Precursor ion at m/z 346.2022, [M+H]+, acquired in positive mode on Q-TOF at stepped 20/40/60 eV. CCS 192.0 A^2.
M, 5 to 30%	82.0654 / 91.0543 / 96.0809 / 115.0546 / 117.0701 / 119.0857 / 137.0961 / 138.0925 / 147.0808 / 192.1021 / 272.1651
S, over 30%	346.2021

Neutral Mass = 345.1940
Formula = C20H27NO4
Groups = amide; alcohol; benzene ring; piperidine
Smiles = O=C(COc1ccc2c(c1)CCC2)N1CCC2(CC1)CC(O)CCO2
